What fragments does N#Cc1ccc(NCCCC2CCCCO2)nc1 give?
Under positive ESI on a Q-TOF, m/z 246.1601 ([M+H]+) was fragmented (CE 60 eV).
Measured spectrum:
Major, > 30 %: 103.0296
Moderate, 5–30 %: 76.0190, 105.0451, 132.0560
Minor, ≤ 5 %: 67.0552, 75.0113, 77.0396, 78.0347, 79.0552, 81.0710, 120.0564, 121.0404
CCS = 160.0
